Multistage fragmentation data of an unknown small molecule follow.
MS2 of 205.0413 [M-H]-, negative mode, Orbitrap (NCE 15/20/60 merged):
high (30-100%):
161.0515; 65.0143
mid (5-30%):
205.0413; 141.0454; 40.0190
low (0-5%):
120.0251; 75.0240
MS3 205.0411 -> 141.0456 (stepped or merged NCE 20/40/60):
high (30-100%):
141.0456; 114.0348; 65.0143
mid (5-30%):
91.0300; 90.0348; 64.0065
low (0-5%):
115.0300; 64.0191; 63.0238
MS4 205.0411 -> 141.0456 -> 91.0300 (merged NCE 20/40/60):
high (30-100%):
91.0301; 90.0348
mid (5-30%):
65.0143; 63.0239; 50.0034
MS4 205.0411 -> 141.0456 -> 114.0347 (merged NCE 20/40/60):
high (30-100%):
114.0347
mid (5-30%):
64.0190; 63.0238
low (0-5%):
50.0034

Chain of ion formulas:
C10H6FN2O2- -(CHFO2)-> C9H5N2- -(C4H2)-> C5H3N2-
C10H6FN2O2- -(CHFO2)-> C9H5N2- -(CHN)-> C8H4N-
FORMULA	C10H7FN2O2
SMILES	O=C(O)c1cc(-c2ccccc2F)n[nH]1
